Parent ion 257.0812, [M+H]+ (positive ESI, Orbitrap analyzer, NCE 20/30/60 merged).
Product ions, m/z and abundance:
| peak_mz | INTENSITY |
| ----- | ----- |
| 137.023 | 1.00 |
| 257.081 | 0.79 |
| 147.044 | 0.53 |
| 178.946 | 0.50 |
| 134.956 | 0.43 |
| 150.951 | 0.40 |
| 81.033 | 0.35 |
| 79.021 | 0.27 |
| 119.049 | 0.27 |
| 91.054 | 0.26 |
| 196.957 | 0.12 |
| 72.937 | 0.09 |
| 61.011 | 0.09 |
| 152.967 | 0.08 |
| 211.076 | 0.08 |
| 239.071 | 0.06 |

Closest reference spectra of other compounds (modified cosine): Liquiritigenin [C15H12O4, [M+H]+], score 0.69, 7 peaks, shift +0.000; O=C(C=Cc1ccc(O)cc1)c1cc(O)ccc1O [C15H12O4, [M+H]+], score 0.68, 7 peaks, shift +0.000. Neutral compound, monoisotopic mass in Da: 256.0736. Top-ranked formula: C15H12O4. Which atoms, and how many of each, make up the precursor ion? C15H13O4+. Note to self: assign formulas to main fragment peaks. 147.044 C9H7O2+; 137.023 C7H5O3+; 119.049 C8H7O+; 91.054 C7H7+; 81.033 C5H5O+. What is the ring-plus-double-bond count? 10. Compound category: Linear 1,3-diarylpropanoids / Chalcones and dihydrochalcones. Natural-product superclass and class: Shikimates and Phenylpropanoids > Flavonoids > Chalcones. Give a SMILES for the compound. O=C(C=Cc1ccc(O)cc1)c1ccc(O)cc1O. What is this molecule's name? isoliquiritigenin.
